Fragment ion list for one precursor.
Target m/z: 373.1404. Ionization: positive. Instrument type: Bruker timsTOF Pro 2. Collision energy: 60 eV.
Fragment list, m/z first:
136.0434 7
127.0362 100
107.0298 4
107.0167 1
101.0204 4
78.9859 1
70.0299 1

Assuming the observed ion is [M+H]+, M is 373.1404 - 1.0073 = 372.1331 Da.
Q: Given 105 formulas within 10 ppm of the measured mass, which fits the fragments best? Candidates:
C14H23F3N2O4S +0.2 ppm, 100%
C11H18FN10O2P -1.2 ppm, 100%
C17H22F2N2O3S +3.2 ppm, 100%
Both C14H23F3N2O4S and C17H22F2N2O3S rationalize the MS/MS pattern to the same extent, and the correct formula is C17H22F2N2O3S (+3.2 ppm, RDBE 7).
Interpretation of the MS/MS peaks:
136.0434 C4H10NO2S+, loss of C13H13F2NO
127.0362 C7H5F2+, loss of C10H18N2O3S
Spectrum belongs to N-cyclopentyl-N-[(2,6-difluorophenyl)methyl]-1,1-dioxo-1lambda6-thiomorpholine-4-carboxamide (C17H22F2N2O3S); structure given as O=C(N1CCS(=O)(=O)CC1)N(Cc1c(F)cccc1F)C1CCCC1.
